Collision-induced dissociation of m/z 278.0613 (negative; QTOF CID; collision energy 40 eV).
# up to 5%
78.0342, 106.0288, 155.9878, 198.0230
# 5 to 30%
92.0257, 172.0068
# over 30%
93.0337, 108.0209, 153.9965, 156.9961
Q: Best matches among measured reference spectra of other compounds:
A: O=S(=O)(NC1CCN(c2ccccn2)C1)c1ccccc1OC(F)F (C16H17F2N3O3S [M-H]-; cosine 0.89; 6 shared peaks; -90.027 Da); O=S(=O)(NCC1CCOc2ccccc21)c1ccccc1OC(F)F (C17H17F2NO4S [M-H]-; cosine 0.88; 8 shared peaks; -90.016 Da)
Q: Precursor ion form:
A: [M-H]-
Q: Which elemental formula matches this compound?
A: C12H13N3O3S
Q: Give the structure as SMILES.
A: O=S(=O)(c1ccccc1O)N1CC(c2cc[nH]n2)C1
